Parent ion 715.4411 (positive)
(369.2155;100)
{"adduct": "[2M+Na]+", "formula": "C20H30N2O3", "instrument": "Bruker timsTOF Pro 2", "collision_energy": "20/40/60 eV combined", "ccs": "285.2"}
